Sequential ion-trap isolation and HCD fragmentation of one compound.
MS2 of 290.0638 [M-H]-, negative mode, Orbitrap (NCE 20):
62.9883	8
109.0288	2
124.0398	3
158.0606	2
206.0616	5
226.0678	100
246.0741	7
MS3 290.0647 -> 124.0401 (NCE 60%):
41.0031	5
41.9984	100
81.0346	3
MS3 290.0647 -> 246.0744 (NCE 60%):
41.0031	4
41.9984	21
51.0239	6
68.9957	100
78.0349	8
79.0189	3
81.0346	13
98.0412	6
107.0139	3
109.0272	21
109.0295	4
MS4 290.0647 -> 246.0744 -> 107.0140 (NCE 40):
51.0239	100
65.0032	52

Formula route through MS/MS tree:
C12H11F3NO4- -(C6H5F3O2)-> C6H6NO2-
C12H11F3NO4- -(CO2)-> C11H11F3NO2- -(C5H8F3N)-> C6H3O2-
FORMULA: C12H12F3NO4
SMILES: Cc1ccc(C(=O)N2CCC(C(=O)O)(C(F)(F)F)C2)o1
